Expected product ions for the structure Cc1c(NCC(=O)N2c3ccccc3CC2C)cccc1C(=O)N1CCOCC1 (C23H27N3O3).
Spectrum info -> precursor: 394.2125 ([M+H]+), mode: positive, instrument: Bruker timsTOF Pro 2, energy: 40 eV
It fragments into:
mass	intensity	ion
106.066	5	C7H8N+
114.056	3	C5H8NO2+
118.066	10	C8H8N+
120.082	14	C8H10N+
134.097	37	C9H12N+
146.061	31	C9H8NO+
148.077	71	C9H10NO+
189.103	4	C11H13N2O+
233.129	100	C13H17N2O2+
